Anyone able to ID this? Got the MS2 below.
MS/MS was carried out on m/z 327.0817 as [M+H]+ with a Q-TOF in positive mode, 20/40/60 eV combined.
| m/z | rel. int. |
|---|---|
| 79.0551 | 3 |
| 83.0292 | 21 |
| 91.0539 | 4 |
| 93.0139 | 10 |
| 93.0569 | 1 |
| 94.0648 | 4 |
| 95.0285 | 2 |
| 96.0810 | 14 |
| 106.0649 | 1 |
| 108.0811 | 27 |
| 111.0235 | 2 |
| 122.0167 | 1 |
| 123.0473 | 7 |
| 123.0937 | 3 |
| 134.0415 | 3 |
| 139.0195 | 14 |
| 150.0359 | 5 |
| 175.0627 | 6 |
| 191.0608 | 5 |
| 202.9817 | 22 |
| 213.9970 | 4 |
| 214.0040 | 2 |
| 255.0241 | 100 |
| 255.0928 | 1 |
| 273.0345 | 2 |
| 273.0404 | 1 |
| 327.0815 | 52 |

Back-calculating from [M+H]+, 327.0817 - 1.0073 yields a neutral mass of 326.0744 Da.
Taking C14H15FN2O4S from the 87 candidates at 10 ppm (+2.4 ppm error, RDBE 8).
Fragment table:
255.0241 C10H8FN2O3S+, loss of C4H8O
213.9970 C8H5FNO3S+, loss of C6H11NO
202.9817 C7H4FO4S+, loss of C7H12N2
139.0195 C7H4FO2+, loss of C7H12N2O2S
108.0811 C7H10N+, loss of C7H6FNO4S
96.0810 C6H10N+, loss of C8H6FNO4S
94.0648 C6H8N+, loss of C8H8FNO4S
93.0139 C6H2F+, loss of C8H14N2O4S
Which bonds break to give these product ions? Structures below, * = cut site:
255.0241 *C(=O)c1ccc(S(=O)(=O)N(*)CCC#N)c(F)c1
202.9817 *S(=O)(=O)c1ccc(C(=O)O)cc1F
139.0195 *c1ccc(C(=O)O)cc1F
96.0810 *CCN(*)CC1CC1
In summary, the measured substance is N#CCCN(CC1CC1)S(=O)(=O)c1ccc(C(=O)O)cc1F, of composition C14H15FN2O4S.
